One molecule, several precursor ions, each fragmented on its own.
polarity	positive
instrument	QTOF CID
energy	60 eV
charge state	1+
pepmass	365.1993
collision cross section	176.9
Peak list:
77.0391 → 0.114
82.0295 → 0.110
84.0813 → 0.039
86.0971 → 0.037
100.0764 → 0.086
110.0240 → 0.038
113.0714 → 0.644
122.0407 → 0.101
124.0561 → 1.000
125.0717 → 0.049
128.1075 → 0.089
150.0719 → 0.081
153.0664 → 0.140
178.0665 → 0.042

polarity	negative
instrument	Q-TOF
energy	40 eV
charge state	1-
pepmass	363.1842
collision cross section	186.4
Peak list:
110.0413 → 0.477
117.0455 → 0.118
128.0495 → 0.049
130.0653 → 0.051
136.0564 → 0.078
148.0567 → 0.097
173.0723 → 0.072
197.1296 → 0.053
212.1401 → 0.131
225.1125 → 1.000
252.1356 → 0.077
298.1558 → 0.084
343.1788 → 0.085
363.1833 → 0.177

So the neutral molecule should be 364.1920 from 365.1993 as [M+H]+, 364.1915 from 363.1842 as [M-H]-.
Which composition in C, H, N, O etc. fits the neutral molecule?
C18H25FN4O3
Main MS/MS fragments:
from the [M-H]- precursor, 343.1788 C18H23N4O3-; 225.1125 C13H13N4-; 212.1401 C10H18N3O2-; 148.0567 C9H7FN-; 110.0413 C6H5FN-
Structure, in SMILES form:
O=C(NCCN1CCCOCC1)NC1CCN(c2ccccc2F)C1=O
Name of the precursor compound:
3-[1-(2-fluorophenyl)-2-oxopyrrolidin-3-yl]-1-[2-(1,4-oxazepan-4-yl)ethyl]urea
